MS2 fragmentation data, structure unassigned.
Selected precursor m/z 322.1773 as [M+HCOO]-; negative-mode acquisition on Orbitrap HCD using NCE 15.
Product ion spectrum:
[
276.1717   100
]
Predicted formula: C15H23N3O2
Structure, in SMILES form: Cc1nnccc1C(=O)NC1(CO)CCCCCCC1
